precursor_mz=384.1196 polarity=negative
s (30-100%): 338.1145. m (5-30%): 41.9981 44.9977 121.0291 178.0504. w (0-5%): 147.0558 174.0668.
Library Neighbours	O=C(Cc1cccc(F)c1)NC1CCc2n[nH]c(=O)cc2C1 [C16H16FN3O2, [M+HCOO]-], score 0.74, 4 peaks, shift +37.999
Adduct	[M+HCOO]-
Neutral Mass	339.1219
Candidate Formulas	C18H17N3O4 (-1.5 ppm), C18H23ClFNS (-2.9 ppm), C18H20ClF2NO (+3.7 ppm); 33 CHNOPSFCl formulas within 5 ppm
Formula	C18H17N3O4
Fragments	338.1145 C18H16N3O4-; 44.9977 CHO2-; 41.9981 CNO-
Diagnostic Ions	41.9981 = cyanate
Rdbe	12
Groups	ester, amide, methoxy, benzene ring, furan, pyrazole
Smiles	COC(=O)c1ccc(C(=O)NCc2ccc(-c3ccnn3C)o2)cc1
Instrument	Orbitrap ID-X
Collision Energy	NCE 15/20/60 merged
